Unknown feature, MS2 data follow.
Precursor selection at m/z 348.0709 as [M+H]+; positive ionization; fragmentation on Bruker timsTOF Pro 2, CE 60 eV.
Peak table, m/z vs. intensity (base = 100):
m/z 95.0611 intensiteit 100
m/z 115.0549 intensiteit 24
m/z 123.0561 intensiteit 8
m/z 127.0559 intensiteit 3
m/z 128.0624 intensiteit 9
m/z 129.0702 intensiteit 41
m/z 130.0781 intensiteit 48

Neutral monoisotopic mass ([M+H]+): 348.0709 - 1.0073 = 347.0636 Da
Allowing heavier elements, C16H18BrN3O fits at +0.9 ppm (RDBE 9).
Proposed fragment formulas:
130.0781 C10H10+, loss of C6H9BrN3O
129.0702 C10H9+, loss of C6H10BrN3O
128.0624 C10H8+, loss of C6H11BrN3O
127.0559 C10H7+, loss of C6H12BrN3O
123.0561 C6H7N2O+, loss of C10H12BrN
115.0549 C9H7+, loss of C7H12BrN3O
95.0611 C5H7N2+, loss of C11H12BrNO
Q: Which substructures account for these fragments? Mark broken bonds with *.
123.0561 *C(=O)Cc1cc(C)[nH]n1
95.0611 *Cc1cc(C)[nH]n1
The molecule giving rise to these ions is Cc1cc(CC(=O)N2CCCC2c2cccc(Br)c2)n[nH]1 (C16H18BrN3O).
